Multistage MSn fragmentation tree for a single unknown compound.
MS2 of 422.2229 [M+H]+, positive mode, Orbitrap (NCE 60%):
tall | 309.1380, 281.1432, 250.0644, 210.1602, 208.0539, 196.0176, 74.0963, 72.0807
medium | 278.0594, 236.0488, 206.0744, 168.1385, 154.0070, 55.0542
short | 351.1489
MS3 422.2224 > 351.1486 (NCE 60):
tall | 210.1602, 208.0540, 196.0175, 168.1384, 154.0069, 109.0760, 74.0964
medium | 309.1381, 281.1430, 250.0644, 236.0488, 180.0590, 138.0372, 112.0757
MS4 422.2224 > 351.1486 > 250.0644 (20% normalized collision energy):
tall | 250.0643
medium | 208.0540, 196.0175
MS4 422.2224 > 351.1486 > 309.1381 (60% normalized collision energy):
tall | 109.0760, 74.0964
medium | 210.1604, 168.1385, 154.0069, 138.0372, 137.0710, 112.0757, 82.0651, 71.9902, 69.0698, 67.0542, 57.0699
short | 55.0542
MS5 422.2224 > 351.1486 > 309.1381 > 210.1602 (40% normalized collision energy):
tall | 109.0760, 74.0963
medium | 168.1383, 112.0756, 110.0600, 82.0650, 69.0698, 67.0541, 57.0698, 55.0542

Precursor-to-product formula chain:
C20H32N5O3S+ -(C4H9N)-> C16H23N4O3S+ -(C5H11NO)-> C11H12N3O2S+
C20H32N5O3S+ -(C4H9N)-> C16H23N4O3S+ -(C2H2O)-> C14H21N4O2S+
FORMULA	C20H31N5O3S
CLASS	N-arylamides
SMILES	CCCCNC(=O)C1CCN(c2nc(NC(C)=O)c(C(=O)N3CCCC3)s2)CC1
NAME	N-BUTYL-1-[4-ACETAMIDO-5-(PYRROLIDINE-1-CARBONYL)-1,3-THIAZOL-2-YL]PIPERIDINE-4-CARBOXAMIDE
